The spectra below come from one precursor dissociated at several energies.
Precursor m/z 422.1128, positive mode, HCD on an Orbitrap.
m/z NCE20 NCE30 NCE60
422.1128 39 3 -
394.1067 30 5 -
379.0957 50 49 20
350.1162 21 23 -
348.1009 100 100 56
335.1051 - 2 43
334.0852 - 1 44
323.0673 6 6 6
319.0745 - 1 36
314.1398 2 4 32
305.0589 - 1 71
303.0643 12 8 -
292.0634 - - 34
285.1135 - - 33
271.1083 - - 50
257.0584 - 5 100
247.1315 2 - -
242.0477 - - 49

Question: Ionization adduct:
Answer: [M+H]+
Question: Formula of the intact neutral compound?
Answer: C20H16ClN7O2
Question: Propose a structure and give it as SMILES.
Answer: CN(CC(=O)O)c1ncc(-c2nnnn2-c2ccccc2)c(-c2ccc(Cl)cc2)n1
